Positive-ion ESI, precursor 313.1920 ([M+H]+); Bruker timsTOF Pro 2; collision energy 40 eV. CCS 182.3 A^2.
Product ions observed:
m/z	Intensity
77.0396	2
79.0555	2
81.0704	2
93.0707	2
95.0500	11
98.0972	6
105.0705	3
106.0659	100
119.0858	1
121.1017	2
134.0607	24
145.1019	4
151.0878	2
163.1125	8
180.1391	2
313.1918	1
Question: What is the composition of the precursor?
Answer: C19H25N2O2+
Question: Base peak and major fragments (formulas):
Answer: 163.1125 C11H15O+, 145.1019 C11H13+, 134.0607 C8H8NO+, 106.0659 C7H8N+, 98.0972 C6H12N+, 95.0500 C6H7O+
Question: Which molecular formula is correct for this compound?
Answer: C19H24N2O2
Question: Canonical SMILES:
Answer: Cc1ccc(C2CC(C)CCN2C(=O)CCc2ccncc2)o1
